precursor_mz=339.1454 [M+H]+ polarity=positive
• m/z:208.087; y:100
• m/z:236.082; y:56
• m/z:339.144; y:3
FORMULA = C18H18N4O3
FRAGMENTS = 236.082 C14H10N3O+; 208.087 C13H10N3+
SMILES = CCOC(=O)CNC(=O)Cn1c(-c2cccnc2)nc2ccccc21
INSTRUMENT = Orbitrap ID-X
COLLISION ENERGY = NCE 30
